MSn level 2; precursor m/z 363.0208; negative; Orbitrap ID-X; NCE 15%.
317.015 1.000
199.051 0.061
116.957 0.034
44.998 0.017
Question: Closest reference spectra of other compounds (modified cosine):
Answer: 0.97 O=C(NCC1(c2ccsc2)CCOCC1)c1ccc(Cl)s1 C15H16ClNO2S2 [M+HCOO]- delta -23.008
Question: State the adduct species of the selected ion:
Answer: [M+HCOO]-
Question: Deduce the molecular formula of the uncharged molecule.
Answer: C15H11ClN2O2S
Question: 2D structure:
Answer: O=C(NCc1cncc(-c2ccoc2)c1)c1ccc(Cl)s1
